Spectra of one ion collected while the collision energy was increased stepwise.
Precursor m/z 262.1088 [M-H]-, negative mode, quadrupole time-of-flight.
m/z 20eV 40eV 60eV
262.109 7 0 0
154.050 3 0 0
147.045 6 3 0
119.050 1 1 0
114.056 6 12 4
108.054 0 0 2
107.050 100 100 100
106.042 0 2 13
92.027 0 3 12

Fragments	114.056 C5H8NO2-, 107.050 C7H7O-, 106.042 C7H6O-, 92.027 C6H4O-
Formula	C14H17NO4
Smiles	Cc1cccc(OCC(=O)N2CCCC2C(=O)O)c1
Name	(2R)-1-[2-(3-methylphenoxy)acetyl]pyrrolidine-2-carboxylic acid
